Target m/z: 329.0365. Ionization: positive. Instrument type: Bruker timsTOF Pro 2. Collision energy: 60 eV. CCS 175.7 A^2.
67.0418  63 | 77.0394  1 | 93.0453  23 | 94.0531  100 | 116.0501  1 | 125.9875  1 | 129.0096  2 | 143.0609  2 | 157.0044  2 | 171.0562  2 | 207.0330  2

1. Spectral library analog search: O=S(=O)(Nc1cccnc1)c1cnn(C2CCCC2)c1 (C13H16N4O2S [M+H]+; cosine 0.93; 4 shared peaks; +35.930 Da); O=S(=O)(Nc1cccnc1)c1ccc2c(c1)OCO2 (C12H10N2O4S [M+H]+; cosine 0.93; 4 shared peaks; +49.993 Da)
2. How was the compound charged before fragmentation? [M+H]+
3. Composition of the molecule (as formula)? C13H13ClN2O4S
4. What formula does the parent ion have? C13H14ClN2O4S+
5. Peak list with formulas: 94.0531 C5H6N2+, 93.0453 C5H5N2+
6. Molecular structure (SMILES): COc1cc(S(=O)(=O)Nc2cccnc2)c(OC)cc1Cl
